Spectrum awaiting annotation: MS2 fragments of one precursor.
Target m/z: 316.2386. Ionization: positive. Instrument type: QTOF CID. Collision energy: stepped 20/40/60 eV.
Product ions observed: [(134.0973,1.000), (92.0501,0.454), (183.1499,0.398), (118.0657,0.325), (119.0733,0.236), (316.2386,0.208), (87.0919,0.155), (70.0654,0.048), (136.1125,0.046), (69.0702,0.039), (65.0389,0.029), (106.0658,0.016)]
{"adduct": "[M+H]+", "precursor_ion": "C19H30N3O+", "fragments": "183.1499 C10H19N2O+; 134.0973 C9H12N+; 119.0733 C8H9N+; 118.0657 C8H8N+; 92.0501 C6H6N+", "formula": "C19H29N3O", "rdbe": "7", "smiles": "CCCC(NC1CCN(C(=O)C2CCCC2)C1)c1cccnc1"}
